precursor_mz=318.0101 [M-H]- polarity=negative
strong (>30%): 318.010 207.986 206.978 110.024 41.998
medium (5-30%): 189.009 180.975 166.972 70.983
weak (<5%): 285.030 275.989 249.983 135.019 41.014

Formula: C14H10ClN3O2S
Smiles: O=C(NNc1nc(-c2ccc(Cl)cc2)cs1)c1ccco1
Instrument: Orbitrap ID-X
Collision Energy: stepped or merged NCE 20/30/60
